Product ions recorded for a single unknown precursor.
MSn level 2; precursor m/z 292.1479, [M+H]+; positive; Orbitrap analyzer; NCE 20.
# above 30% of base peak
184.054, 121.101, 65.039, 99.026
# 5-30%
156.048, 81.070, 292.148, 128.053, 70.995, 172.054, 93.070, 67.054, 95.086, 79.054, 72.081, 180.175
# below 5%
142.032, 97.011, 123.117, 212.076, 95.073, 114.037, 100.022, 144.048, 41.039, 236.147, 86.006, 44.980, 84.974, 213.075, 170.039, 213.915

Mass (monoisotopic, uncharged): 291.1405. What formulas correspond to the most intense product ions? 184.054 C7H10N3OS+, 121.101 C9H13+, 65.039 C5H5+. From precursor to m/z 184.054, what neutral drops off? C8H12. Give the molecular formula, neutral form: C15H21N3OS. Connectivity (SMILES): O=C(c1csnn1)N(CCC1CC2CCC1C2)C1CC1.
